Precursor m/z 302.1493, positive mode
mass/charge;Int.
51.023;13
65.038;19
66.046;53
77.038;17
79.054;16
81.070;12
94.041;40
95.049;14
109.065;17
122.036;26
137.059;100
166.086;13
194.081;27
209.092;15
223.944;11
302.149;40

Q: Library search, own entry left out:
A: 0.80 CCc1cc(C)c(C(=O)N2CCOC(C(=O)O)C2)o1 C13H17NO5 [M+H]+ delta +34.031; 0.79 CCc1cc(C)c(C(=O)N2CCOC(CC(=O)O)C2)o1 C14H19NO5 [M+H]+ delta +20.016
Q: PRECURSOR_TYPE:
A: [M+H]+
Q: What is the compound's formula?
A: C16H19N3O3
Q: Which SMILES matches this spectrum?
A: COc1cccc(CNCc2cccnc2)c1OCC(N)=O
Q: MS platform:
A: Orbitrap ID-X, MSn scans merged into one pseudo-MS2
Q: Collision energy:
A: stepped or merged NCE 20/30/40/60
